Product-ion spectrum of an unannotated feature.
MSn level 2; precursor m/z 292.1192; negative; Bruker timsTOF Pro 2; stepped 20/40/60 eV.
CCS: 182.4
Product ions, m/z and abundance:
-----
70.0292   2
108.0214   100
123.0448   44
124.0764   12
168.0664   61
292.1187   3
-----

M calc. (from [M-H]-): 292.1192 + 1.0073 = 293.1265 Da
formula_candidates=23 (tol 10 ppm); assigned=C15H19NO5; error=+0.5 ppm; rdbe=7
Which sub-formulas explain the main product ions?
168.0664 C8H10NO3-, loss of C7H8O2
124.0764 C7H10NO-, loss of C8H8O4
123.0448 C7H7O2-, loss of C8H11NO3
108.0214 C6H4O2-, loss of C9H14NO3
Q: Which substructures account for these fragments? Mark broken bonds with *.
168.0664 *CCC(=O)N1CCC(C(=O)O)C1
124.0764 *CCC(=O)N1CCC(*)C1
123.0448 *Oc1ccccc1OC
108.0214 *Oc1ccccc1O*
The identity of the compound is COc1ccccc1OCCC(=O)N1CCC(C(=O)O)C1, formula C15H19NO5.
